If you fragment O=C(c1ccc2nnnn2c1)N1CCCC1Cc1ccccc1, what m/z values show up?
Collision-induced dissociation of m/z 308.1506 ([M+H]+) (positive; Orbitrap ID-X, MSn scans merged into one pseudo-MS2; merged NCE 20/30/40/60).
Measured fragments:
64.018:17 65.026:15 65.038:31 66.034:24 70.065:66 91.054:100 92.037:46 117.070:16 119.024:20 120.032:39 121.040:35 158.096:29 160.112:72 161.095:32 186.092:15 188.082:46 188.107:17 189.090:75 211.087:34 280.145:49
